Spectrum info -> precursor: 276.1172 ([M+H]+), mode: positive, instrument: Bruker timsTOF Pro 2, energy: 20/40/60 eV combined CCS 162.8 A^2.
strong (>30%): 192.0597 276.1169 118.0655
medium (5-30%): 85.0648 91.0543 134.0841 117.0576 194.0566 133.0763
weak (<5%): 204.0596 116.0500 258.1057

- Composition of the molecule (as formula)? C14H17N3OS
- Top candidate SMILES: Cc1ccc(-c2nnc(SCC3CCCO3)[nH]2)cc1
- Can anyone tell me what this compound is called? 3-(4-methylphenyl)-5-{[(oxolan-2-yl)methyl]sulfanyl}-4H-1,2,4-triazole
